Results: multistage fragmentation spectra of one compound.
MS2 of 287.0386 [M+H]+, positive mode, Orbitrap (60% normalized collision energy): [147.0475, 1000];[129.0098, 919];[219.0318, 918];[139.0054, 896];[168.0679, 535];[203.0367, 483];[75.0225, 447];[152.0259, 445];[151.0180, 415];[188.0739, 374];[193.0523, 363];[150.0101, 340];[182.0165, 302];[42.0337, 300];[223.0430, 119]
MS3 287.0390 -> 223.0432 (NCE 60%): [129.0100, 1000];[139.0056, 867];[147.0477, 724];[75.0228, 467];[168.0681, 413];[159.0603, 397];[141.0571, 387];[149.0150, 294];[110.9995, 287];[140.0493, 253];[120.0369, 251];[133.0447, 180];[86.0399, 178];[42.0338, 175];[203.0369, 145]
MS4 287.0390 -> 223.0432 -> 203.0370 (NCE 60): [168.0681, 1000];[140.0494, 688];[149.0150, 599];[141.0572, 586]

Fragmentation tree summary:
C12H10ClF2N2O2+ -(CHFO2)-> C11H9ClFN2+ -(FH)-> C11H8ClN2+
1. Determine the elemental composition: C12H9ClF2N2O2
2. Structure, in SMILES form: FC(F)c1c(C(=O)O)c(C)nn1-c1cccc(Cl)c1
